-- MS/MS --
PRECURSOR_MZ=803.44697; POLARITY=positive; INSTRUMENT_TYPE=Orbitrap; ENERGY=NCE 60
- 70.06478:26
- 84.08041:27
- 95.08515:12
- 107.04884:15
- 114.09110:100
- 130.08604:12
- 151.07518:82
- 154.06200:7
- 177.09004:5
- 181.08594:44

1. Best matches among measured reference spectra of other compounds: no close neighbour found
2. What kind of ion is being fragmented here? [M+H]+
3. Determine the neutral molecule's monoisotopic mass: 802.4404
4. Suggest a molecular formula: C46H62N2O10
5. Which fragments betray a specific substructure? 107.04884 = hydroxybenzyl, 84.08041 = tetrahydropyridinium (piperidine type)
6. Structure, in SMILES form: COc1ccc(CCC(OC(=O)C2CCCCN2C(=O)C(c2cc(OC)c(OC)c(OC)c2)C2CCCCC2)c2cccc(OCCN3CCOCC3)c2)cc1OC
7. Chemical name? SAFit2
